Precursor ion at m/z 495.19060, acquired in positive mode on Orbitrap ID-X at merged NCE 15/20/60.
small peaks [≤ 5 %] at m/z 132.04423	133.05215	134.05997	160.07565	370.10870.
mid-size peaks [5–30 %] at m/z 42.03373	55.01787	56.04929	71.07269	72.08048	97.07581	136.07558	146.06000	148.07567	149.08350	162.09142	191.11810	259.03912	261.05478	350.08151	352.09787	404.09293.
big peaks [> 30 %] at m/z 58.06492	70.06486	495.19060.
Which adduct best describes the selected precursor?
[M+H]+
Possible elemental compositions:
C25H27ClN6O3 (0.0 ppm), C23H28F6N2OS (+1.4 ppm), C26H33F2O3PS (-4.6 ppm); 174 CHNOPSFCl formulas within 5 ppm
What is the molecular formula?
C25H27ClN6O3
Substructures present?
amide, methoxy, tertiary amine, aniline nitrogen, benzene ring, piperazine, pyrimidine
Structural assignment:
C=CC(=O)Nc1cccc(Oc2nc(Nc3ccc(N4CCN(C)CC4)cc3OC)ncc2Cl)c1
